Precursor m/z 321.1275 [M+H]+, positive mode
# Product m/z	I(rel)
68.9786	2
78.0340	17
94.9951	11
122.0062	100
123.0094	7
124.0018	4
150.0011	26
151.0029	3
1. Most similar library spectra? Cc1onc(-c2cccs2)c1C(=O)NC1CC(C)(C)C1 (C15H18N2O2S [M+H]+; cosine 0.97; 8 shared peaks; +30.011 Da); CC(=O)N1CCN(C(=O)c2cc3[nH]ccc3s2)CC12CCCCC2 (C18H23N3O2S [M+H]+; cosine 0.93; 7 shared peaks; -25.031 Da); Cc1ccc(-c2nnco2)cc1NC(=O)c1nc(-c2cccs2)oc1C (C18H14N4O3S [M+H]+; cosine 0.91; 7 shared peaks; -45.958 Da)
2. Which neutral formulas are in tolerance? C16H20N2O3S (+2.4 ppm), C16H20F4S (-6.1 ppm), C11H24ClF2N2O2P (-9.3 ppm); 56 CHNOPSFCl formulas within 10 ppm
3. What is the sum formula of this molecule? C16H20N2O3S
4. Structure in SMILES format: C(=O)(c1c(-c2cccs2)noc1C)N1CCC(C(C)(C)O)C1
5. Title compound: 2-{1-[5-methyl-3-(thiophen-2-yl)-1,2-oxazole-4-carbonyl]pyrrolidin-3-yl}propan-2-ol
6. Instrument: Bruker timsTOF Pro 2
7. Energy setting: 60 eV
8. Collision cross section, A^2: 171.8
